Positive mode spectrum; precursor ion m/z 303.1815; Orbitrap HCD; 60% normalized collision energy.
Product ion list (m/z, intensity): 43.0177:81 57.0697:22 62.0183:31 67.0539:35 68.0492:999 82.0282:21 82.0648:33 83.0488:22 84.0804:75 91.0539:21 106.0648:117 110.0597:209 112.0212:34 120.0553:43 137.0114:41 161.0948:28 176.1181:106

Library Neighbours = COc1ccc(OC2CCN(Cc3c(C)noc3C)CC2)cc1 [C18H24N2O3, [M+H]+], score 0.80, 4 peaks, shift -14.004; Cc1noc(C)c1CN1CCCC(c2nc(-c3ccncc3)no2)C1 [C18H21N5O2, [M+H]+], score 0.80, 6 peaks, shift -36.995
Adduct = [M+H]+
Candidate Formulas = C16H22N4O2 (-0.2 ppm), C8H24ClFN8O (-1.1 ppm), C13H23FN4O3 (-4.0 ppm), C9H19FN10O (+4.9 ppm); 11 CHNOPSFCl formulas within 5 ppm
Formula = C16H22N4O2
Fragments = 176.1181 C10H14N3+; 120.0553 C6H6N3+; 110.0597 C6H8NO+; 84.0804 C5H10N+; 82.0648 C5H8N+; 68.0492 C4H6N+; 67.0539 C5H7+
Rdbe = 8
Groups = tertiary amine; piperidine
Smiles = c1(C2CC2)noc(C2CCCN(Cc3c(C)noc3C)C2)n1
